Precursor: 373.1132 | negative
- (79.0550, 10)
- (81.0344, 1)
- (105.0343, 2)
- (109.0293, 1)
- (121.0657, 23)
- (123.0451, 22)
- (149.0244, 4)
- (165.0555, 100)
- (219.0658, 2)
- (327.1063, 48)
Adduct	[M+HCOO]-
Neutral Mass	328.1158
Candidate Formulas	C9H21FN6O2S2 (-0.4 ppm), C15H19F2N2O2P (-0.7 ppm), C9H18F6N4S (-1.9 ppm), C15H20O8 (-2.5 ppm), C13H19F3O6 (+4.9 ppm); 31 CHNOPSFCl formulas within 5 ppm
Formula	C15H20O8
Smiles	CC(=O)c1c(C)cc(OC2OC(CO)C(O)C(O)C2O)cc1O
Instrument	Orbitrap ID-X
Collision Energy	merged NCE 15/20/60
